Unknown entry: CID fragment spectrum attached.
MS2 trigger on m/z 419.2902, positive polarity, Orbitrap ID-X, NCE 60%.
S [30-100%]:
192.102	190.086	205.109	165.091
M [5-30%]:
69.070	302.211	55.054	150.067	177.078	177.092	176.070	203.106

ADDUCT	[M+H]+
FORMULA	C24H38N2O4
RDBE	7
SMILES	C1C(OC(=O)C(N)C(C)C)C(CC(C)C)CN2CCc3cc(OC)c(OC)cc3C12
NAME	Valbenazine
